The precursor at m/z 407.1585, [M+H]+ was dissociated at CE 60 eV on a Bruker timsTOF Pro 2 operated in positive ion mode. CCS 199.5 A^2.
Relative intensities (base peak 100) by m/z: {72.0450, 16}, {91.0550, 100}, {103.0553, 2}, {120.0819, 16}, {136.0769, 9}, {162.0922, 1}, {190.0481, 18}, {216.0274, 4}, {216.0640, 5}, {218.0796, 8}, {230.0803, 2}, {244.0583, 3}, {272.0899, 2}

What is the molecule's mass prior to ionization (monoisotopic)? 406.1504
Precursor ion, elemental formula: C21H22F3N2O3+
Major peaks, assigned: 218.0796 C10H11F3NO+, 216.0640 C10H9F3NO+, 216.0274 C9H5F3NO2+, 190.0481 C8H7F3NO+, 72.0450 C3H6NO+
Note: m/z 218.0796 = C10H11F3NO+
Seeing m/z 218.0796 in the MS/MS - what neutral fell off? C11H11NO2
Which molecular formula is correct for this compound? C21H21F3N2O3
How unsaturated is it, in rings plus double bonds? 11
Which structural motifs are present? amide, benzene ring, trifluoromethyl
Predicted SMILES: O=C(Cc1ccccc1)NCCC(=O)N1CCCc2cc(OC(F)(F)F)ccc21
